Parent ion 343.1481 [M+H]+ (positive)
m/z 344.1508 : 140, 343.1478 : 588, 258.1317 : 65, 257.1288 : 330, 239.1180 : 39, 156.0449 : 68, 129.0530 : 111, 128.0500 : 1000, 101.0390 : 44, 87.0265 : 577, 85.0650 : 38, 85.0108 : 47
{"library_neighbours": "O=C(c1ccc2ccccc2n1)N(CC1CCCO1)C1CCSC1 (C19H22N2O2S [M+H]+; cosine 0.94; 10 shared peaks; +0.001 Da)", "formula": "C19H22N2O2S", "smiles": "O=C(c1nccc2ccccc12)N(CC1CCCO1)C1CCSC1", "name": "N-[(oxolan-2-yl)methyl]-N-(thiolan-3-yl)isoquinoline-1-carboxamide", "instrument": "Bruker timsTOF Pro 2", "collision_energy": "stepped 20/40/60 eV", "ccs": "179.5"}
